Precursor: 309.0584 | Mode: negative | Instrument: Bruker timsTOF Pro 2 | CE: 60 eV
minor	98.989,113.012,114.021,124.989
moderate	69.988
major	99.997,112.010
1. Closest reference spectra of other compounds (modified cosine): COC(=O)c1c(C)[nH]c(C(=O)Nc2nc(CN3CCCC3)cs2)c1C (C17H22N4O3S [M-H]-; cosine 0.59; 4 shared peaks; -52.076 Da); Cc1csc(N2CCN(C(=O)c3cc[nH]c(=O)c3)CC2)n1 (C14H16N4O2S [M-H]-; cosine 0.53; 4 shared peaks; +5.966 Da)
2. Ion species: [M-H]-
3. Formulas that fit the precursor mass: C13H15ClN4OS (+0.5 ppm), C15H12F2O5 (+1.3 ppm), C13H9F3N4O2 (-6.7 ppm), C12H12FN4O3P (+8.3 ppm); 72 CHNOPSFCl formulas within 10 ppm
4. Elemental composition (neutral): C13H15ClN4OS
5. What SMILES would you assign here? Cc1csc(N2CCN(C(=O)c3cc(Cl)c[nH]3)CC2)n1
